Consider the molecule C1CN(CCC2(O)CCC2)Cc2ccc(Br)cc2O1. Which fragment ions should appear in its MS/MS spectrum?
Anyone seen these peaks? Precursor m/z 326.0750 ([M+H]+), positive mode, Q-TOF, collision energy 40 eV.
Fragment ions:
240.002 100 C10H11BrNO+
132.057 29 C9H8O+
134.073 23 C9H10O+
124.113 20 C8H14N+
184.960 6 C7H6BrO+
210.976 5 C9H8BrO+
122.097 4 C8H12N+
Collision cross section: 168.8
